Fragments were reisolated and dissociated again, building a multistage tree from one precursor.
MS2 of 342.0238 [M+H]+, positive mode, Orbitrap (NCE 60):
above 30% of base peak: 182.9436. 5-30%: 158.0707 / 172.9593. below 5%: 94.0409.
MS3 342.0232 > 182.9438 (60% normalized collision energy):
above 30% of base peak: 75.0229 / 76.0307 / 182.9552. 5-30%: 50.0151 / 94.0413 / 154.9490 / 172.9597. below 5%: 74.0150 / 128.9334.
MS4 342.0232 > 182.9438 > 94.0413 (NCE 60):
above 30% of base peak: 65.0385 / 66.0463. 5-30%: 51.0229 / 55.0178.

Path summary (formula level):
C16H13BrN3O+ -(C9H9N3)-> C7H4BrO+
Q: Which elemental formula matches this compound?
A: C16H12BrN3O
Q: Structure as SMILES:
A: O=C(Nc1ccc(-c2ccn[nH]2)cc1)c1ccc(Br)cc1
